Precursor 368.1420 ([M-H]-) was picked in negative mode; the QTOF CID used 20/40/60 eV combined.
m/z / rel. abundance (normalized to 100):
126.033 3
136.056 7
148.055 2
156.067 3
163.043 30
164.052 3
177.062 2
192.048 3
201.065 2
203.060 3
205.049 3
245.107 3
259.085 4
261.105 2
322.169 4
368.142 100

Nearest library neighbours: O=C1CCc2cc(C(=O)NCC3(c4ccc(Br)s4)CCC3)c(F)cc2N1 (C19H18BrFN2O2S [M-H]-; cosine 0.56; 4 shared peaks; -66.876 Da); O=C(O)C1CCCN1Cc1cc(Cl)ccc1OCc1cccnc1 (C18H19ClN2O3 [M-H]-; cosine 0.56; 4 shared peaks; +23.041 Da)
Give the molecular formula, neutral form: C20H20FN3O3
Major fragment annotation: 136.056 C8H7FN-
Candidate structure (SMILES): CN(C(=O)c1cc2c(cc1F)NC(=O)CC2)C1CCOC1c1cccnc1
